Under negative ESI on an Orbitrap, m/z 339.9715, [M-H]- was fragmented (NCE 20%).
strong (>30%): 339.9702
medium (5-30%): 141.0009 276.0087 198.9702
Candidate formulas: C13H9Cl2N3O2S (-1.4 ppm), C10H12ClNO6S2 (-2.0 ppm), C11H7N3O6S2 (+3.4 ppm), C7H4ClF3N7O2P (-5.0 ppm); 44 CHNOPSFCl formulas within 5 ppm. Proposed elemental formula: C13H9Cl2N3O2S. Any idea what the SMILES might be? O=S(=O)(Nc1nc2cc(Cl)c(Cl)cc2[nH]1)c1ccccc1.
